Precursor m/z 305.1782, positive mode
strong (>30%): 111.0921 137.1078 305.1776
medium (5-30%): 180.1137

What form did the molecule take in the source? [M+H]+. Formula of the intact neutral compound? C16H21FN4O. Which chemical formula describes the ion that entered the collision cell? C16H22FN4O+. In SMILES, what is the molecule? Cc1nn(C)c(C)c1C(C)NC(=O)NCc1cccc(F)c1. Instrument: Bruker timsTOF Pro 2. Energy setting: 20 eV. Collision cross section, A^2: 167.6.
